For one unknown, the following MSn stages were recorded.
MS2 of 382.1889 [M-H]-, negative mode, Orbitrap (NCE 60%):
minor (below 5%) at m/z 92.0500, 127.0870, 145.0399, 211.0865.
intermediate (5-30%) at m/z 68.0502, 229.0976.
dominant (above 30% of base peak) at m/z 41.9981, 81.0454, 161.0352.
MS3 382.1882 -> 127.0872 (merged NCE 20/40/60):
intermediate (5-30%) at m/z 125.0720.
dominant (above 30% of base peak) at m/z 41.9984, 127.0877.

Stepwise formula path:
C20H24N5O3- -(C14H13N3O2)-> C6H11N2O-
Question: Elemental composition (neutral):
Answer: C20H25N5O3
Question: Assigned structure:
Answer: CCn1nc(C)cc1C(=O)Nc1ccccc1C(=O)N1CCC(C(N)=O)CC1
